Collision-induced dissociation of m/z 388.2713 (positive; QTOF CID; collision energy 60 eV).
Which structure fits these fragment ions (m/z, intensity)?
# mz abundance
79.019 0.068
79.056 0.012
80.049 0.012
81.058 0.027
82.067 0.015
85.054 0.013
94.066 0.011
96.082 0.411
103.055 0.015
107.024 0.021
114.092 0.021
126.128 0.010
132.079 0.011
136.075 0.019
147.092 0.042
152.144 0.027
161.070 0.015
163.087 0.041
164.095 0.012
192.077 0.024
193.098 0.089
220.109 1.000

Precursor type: [M+H]+
What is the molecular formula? C21H33N5O2
SMILES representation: CC1(C)CNC1C1CCN(C(=O)c2cc3n(n2)CC2(CCNCC2)OC3)CC1
